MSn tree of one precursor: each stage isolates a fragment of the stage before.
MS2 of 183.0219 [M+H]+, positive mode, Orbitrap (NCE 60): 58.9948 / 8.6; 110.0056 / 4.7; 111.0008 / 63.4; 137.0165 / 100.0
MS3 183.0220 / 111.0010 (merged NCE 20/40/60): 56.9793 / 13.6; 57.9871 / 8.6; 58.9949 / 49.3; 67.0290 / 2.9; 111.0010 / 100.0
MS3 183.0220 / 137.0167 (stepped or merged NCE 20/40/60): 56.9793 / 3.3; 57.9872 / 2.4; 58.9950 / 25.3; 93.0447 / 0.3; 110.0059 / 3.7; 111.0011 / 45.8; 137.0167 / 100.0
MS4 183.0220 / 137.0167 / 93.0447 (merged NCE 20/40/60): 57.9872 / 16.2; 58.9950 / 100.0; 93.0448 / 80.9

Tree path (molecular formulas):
C7H7N2O2S+, minus CH2O2 gives C6H5N2S+, minus CS gives C5H5N2+
FORMULA	C7H6N2O2S
SMILES	O=C([O-])Cc1c[n+]2ccsc2[nH]1
